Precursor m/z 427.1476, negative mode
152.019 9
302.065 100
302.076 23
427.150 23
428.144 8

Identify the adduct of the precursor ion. [M-H]-. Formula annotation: C18H28N4O4S2. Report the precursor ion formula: C18H27N4O4S2-. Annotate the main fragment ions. 302.065 C11H16N3O3S2-; 152.019 C7H6NOS-. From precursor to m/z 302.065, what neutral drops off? C7H11NO. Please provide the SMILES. CC(=O)NCc1ccc(S(=O)(=O)N2CCN(C(=O)NC3CCCCC3)CC2)s1. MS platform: Bruker timsTOF Pro 2. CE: 20 eV. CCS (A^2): 192.3.
